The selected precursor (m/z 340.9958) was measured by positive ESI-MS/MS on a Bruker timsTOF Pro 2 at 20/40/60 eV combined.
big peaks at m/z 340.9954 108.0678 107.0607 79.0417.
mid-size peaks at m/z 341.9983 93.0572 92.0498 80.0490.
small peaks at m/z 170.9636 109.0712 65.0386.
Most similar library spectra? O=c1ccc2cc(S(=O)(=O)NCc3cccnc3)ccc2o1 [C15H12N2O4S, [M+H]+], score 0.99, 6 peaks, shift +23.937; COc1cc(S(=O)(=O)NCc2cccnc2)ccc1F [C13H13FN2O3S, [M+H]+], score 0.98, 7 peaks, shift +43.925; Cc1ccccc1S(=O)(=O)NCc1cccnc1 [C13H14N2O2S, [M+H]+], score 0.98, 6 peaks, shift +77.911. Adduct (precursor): [M+H]+. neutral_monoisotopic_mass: 339.9881. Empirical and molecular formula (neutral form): C13H13BrN2O2S. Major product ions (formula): 107.0607 C6H7N2+; 80.0490 C5H6N+; 79.0417 C5H5N+. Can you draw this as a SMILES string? Cc1cc(Br)cc(S(=O)(=O)NCc2cccnc2)c1.
